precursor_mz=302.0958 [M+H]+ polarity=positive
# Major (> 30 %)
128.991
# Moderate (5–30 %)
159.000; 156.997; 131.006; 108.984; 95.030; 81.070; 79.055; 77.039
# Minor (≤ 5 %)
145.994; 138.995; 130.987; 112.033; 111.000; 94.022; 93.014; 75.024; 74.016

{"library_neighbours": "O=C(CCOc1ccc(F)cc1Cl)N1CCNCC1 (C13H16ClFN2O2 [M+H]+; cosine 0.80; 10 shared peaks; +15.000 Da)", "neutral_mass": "301.0881", "candidate_formulas": "C9H14F3N3O5 (-0.1 ppm), C14H17ClFNO3 (+1.4 ppm), C23H11N (-2.1 ppm), C14H20ClNO2S (-6.0 ppm); 44 CHNOPSFCl formulas within 10 ppm", "formula": "C14H17ClFNO3", "fragments": "159.000 C7H5ClFO+; 131.006 C6H5ClF+; 128.991 C6H3ClF+; 111.000 C6H4Cl+; 108.984 C6H2Cl+; 95.030 C6H4F+; 81.070 C6H9+; 77.039 C6H5+", "diagnostic_ions": "77.039 = phenyl", "smiles": "CC(CO)(NC(=O)COc1ccc(Cl)c(F)c1)C1CC1", "instrument": "Bruker timsTOF Pro 2", "collision_energy": "60 eV", "ccs": "170.8"}
